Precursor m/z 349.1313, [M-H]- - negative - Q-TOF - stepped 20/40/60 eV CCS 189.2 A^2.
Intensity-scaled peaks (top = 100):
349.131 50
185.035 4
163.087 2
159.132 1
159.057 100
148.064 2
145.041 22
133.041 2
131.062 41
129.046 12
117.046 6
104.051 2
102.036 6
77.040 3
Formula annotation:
C19H18N4O3
Give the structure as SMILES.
CC(=O)N(C)c1ccc(NC(=O)Cn2c(=O)cnc3ccccc32)cc1
